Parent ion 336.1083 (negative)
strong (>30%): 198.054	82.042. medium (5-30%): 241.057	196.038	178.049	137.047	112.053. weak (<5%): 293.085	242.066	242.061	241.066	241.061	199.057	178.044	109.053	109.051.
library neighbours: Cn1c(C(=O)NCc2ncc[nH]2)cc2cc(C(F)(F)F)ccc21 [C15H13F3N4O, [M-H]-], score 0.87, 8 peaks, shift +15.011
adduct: [M-H]-
candidate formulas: C17H18ClF2N3 (-0.5 ppm), C15H14F3N5O (+1.6 ppm), C12H24ClN5S2 (-1.7 ppm), C17H15N5O3 (-5.7 ppm), C10H23ClF2N3O3P (+6.6 ppm); 59 CHNOPSFCl formulas within 10 ppm
formula: C15H14F3N5O
fragments: 198.054 C10H7F3N-; 196.038 C10H5F3N-; 137.047 C5H5N4O-
groups: amide; benzene ring; indole; trifluoromethyl
smiles: Cc1nc(CNC(=O)c2cc3cc(C(F)(F)F)ccc3n2C)n[nH]1
instrument: Bruker timsTOF Pro 2
collision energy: 40 eV
ccs: 178.2
